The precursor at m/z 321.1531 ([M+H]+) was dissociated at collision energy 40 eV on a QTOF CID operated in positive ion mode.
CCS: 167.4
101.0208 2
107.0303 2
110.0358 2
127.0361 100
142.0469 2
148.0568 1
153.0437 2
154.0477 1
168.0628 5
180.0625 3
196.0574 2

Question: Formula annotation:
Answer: C16H18F2N4O
Question: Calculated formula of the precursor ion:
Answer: C16H19F2N4O+
Question: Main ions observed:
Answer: 180.0625 C10H8F2N+; 168.0628 C9H8F2N+; 127.0361 C7H5F2+
Question: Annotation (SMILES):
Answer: Cc1n[nH]nc1C(=O)N(Cc1cc(F)ccc1F)C1CCCC1
